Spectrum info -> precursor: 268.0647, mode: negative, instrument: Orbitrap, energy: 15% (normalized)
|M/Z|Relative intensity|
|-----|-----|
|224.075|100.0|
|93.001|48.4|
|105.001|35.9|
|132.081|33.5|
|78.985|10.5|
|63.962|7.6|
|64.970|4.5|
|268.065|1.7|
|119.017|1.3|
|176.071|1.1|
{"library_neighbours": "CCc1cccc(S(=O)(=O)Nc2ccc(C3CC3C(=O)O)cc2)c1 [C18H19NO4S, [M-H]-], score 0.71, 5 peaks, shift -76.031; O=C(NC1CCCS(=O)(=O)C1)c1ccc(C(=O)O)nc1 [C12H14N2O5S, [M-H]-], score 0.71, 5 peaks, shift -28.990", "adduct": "[M-H]-", "candidate_formulas": "C12H15NO4S (-0.8 ppm), C11H13FN3O2P (-3.6 ppm), C13H16FNS2 (+4.3 ppm); 10 CHNOPSFCl formulas within 5 ppm", "formula": "C12H15NO4S", "fragments": "224.075 C11H14NO2S-; 105.001 C3H5O2S-; 93.001 C2H5O2S-", "smiles": "O=C(O)C(c1ccccc1)N1CCS(=O)(=O)CC1"}
